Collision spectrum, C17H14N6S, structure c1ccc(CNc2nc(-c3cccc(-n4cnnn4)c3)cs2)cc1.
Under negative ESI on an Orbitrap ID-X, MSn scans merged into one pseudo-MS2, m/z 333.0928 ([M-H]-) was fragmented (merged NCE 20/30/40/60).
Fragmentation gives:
       m/z          I
---------------------
   41.0144         10
   64.0192          3
   70.9834         14
  115.0302         17
  140.0254          5
  141.0458          5
  142.0410        100
  144.9991         13
  167.0361         16
  172.0099         90
  173.0177         14
  186.0128          6
  213.0238         33
  214.0315         90
  242.0372          5
  333.0914         17
